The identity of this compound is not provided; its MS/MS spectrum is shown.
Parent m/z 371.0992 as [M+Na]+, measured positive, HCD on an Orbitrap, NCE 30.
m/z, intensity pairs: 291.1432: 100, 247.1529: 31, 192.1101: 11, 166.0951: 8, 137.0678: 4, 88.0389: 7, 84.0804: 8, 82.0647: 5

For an [M+Na]+ ion, the uncharged species has mass 371.0992 - 22.9892 = 348.1100 Da.
There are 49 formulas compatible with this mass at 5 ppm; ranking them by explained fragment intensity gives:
C12H20N4O6S -1.1 ppm, 100%
C10H22F2N4O3S2 -0.5 ppm, 97%
C11H26FN2O3PS2 -1.9 ppm, 75%
C13H21FN4O2S2 +2.8 ppm, 40%
Top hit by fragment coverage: C12H20N4O6S [-1.1 ppm, RDBE 5]
Fragments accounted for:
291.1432 C12H20N4NaO3+, loss of sulfur trioxide (O3S)
247.1529 C11H20N4NaO+, loss of CO5S
192.1101 C8H15N3NaO+, loss of C4H5NO5S
84.0804 C5H10N+, loss of C7H10N3NaO6S; tetrahydropyridinium (piperidine type)
82.0647 C5H8N+, loss of C7H12N3NaO6S
Bond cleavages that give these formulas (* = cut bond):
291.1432 *ON1C(=O)N2CC1CCC2C(=O)NC1CCNCC1
84.0804 *C1CCNCC1
82.0647 *C1CCNCC1
How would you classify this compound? Carboxylic acids and derivatives
The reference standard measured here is Relebactam, C12H20N4O6S, O=C(NC1CCNCC1)C1CCC2CN1C(=O)N2OS(=O)(=O)O.
